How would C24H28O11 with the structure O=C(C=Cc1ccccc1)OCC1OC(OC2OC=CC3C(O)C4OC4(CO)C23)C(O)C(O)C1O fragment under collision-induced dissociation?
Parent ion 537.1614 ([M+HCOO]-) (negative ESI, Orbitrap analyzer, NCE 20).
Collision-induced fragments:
| m/z | rel. int. | ion |
|---|---|---|
| 44.9978 | 83 | CHO2- |
| 97.0291 | 85 | C5H5O2- |
| 127.0399 | 155 | C6H7O3- |
| 147.0448 | 999 | C9H7O2- |
| 163.0398 | 85 | C9H7O3- |
| 169.0503 | 306 | C8H9O4- |
| 181.0503 | 151 | C9H9O4- |
| 199.0606 | 346 | C9H11O5- |
